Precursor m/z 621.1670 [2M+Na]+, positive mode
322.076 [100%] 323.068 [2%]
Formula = C13H12F3N3O2
Instrument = Bruker timsTOF Pro 2
Collision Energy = 20/40/60 eV combined
Ccs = 245.4
